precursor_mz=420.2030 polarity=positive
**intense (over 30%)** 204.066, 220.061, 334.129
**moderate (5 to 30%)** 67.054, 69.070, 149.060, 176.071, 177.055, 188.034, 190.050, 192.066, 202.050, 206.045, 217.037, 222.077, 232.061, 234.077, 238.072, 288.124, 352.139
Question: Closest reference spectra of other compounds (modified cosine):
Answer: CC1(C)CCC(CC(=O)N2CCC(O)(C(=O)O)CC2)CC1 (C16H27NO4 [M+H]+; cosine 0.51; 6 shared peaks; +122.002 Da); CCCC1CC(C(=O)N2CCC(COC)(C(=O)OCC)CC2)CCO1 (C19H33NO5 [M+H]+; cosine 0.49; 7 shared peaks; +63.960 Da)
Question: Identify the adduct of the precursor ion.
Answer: [M+H]+
Question: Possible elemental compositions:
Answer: C12H30FN7O6S (-1.2 ppm), C17H30ClF4N3O2 (-1.3 ppm), C13H31F2N7O2S2 (+2.0 ppm), C22H29NO7 (+3.2 ppm); 54 CHNOPSFCl formulas within 5 ppm
Question: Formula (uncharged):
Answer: C22H29NO7
Question: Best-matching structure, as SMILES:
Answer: CCC(C)C(C(=O)O)N1Cc2c(OCC=C(C)C)c(C)c(OC)c(C(=O)O)c2C1=O
Question: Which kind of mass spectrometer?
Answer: Orbitrap ID-X
Question: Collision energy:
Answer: NCE 60
